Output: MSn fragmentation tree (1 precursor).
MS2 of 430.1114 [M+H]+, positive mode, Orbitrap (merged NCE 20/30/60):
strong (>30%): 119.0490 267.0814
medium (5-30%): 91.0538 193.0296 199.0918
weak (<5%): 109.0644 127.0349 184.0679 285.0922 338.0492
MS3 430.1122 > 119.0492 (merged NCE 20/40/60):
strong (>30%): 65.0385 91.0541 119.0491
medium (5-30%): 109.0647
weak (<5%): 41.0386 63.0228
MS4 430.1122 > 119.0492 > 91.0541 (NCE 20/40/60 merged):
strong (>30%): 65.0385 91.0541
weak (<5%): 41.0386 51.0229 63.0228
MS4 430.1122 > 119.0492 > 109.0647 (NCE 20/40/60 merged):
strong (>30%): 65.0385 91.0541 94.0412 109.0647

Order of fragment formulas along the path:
C22H21FNO5S+ -(C14H14FNO4S)-> C8H7O+ -(CO)-> C7H7+
{"formula": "C22H20FNO5S", "smiles": "Cc1ccc(C(O)=C2C(=O)C(=O)N(C3CCS(=O)(=O)C3)C2c2ccccc2F)cc1"}
